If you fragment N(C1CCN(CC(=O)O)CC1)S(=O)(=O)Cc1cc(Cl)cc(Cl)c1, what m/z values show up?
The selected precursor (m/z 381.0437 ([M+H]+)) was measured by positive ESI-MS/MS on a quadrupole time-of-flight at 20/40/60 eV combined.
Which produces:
up to 5%: 123.0002
5 to 30%: 96.0815	88.0401	335.0389
over 30%: 381.0441	158.9771	142.0870
CCS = 184.0
